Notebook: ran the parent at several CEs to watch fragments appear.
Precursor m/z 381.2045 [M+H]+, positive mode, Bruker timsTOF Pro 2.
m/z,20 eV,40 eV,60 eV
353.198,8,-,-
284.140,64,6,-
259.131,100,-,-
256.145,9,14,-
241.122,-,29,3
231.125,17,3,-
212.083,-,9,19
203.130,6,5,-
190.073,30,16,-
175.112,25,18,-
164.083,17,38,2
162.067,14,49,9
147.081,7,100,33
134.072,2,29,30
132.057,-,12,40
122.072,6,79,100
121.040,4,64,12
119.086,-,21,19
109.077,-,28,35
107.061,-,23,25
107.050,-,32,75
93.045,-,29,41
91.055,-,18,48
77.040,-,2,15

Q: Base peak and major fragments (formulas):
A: 284.140 C16H18N3O2+, 259.131 C12H15N6O+, 231.125 C12H15N4O+, 190.073 C8H8N5O+, 175.112 C12H15O+, 164.083 C8H10N3O+, 162.067 C8H8N3O+, 147.081 C10H11O+
Q: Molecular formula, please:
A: C20H24N6O2
Q: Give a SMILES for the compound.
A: CCOc1ccc(C2CCCN2C(=O)c2nnn(-c3ccn(C)n3)c2C)cc1
